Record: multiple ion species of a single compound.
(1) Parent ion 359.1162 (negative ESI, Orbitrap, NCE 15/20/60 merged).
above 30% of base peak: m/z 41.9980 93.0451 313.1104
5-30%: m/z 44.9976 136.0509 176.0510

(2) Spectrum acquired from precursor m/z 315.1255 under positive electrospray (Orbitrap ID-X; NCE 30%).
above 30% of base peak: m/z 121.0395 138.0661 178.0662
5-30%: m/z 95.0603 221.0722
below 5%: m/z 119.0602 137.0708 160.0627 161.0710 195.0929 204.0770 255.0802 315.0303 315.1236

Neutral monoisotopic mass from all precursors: 314.1180 from 359.1162 as [M+HCOO]-, 314.1182 from 315.1255 as [M+H]+.
- Predicted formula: C16H15FN4O2
- Assigned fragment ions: from the [M+H]+ precursor, 221.0722 C11H10FN2O2+, 178.0662 C10H9FNO+, 138.0661 C6H8N3O+, 121.0395 C6H5N2O+, 95.0603 C5H7N2+
- Deduced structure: c1cc(N2CC(NC(=O)Nc3ccccn3)CC2=O)ccc1F
